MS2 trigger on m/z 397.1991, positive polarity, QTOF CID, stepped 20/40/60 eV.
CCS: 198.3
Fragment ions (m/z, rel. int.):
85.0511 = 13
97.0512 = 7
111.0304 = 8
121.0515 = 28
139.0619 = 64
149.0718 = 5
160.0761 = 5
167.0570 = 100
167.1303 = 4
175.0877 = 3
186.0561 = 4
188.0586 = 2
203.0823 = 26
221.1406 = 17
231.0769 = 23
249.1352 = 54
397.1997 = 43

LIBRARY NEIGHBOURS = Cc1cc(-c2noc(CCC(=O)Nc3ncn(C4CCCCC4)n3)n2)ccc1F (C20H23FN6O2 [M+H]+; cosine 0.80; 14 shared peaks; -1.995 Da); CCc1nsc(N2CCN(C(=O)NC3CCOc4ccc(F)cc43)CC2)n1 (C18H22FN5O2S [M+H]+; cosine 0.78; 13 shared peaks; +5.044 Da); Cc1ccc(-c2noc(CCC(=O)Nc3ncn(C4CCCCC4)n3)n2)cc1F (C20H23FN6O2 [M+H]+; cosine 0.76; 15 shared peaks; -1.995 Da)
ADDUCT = [M+H]+
NEUTRAL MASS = 396.1910
CANDIDATE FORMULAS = C15H27F3N6OS (-0.2 ppm), C20H24N6O3 (+2.1 ppm), C20H32N2O2S2 (+3.3 ppm); 86 CHNOPSFCl formulas within 10 ppm
FORMULA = C20H24N6O3
FRAGMENTS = 203.0823 C11H11N2O2+; 139.0619 C5H7N4O+; 121.0515 C5H5N4+
RDBE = 12
SMILES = COc1ccc(-c2noc(CCC(=O)Nc3ncn(C4CCCCC4)n3)n2)cc1
